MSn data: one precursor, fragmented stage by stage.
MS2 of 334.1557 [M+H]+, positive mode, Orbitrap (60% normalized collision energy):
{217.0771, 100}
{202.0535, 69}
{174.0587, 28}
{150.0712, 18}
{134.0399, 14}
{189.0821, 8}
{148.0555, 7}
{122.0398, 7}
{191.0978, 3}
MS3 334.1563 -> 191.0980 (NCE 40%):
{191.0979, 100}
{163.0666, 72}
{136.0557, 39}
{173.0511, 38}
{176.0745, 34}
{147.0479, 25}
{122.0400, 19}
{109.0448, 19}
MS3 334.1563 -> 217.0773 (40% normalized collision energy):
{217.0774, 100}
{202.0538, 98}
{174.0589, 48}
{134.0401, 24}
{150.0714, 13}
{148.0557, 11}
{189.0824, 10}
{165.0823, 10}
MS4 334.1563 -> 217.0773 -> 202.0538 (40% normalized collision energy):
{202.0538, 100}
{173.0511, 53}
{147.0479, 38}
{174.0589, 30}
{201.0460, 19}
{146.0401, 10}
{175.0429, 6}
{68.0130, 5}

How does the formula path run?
C17H21FN3O3+ -(C6H9NO3)-> C11H12FN2+
C17H21FN3O3+ -(C5H11NO2)-> C12H10FN2O+ -(CH3)-> C11H7FN2O+
Best-fit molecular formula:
C17H20FN3O3
Putative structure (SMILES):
OC(=O)CC(C)CNC(=O)c1cnn(-c2ccc(F)cc2)c1CC
